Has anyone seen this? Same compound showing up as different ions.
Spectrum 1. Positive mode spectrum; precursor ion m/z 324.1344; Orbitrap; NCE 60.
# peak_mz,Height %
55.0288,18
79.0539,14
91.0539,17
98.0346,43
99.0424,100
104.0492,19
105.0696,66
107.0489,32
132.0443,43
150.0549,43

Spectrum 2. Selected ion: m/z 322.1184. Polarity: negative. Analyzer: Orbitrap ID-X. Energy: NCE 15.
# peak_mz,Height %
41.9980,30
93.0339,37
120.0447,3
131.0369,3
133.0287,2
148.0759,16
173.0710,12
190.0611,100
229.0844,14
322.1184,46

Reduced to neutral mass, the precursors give 323.1271 from 324.1344 as [M+H]+, 323.1257 from 322.1184 as [M-H]-.
MolecularFormula: C18H17N3O3
Write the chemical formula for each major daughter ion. from the [M+H]+ precursor, 107.0489 C7H7O+; 105.0696 C8H9+; 99.0424 C3H5N3O+; 98.0346 C3H4N3O+; 55.0288 C2H3N2+
Tentative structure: O=C(CCc1ccccc1)Nc1nnc(COc2ccccc2)o1
